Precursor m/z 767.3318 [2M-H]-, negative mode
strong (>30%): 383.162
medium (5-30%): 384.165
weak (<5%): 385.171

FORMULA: C21H24N2O5
INSTRUMENT: Bruker timsTOF Pro 2
COLLISION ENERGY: 20 eV
CCS: 261.4
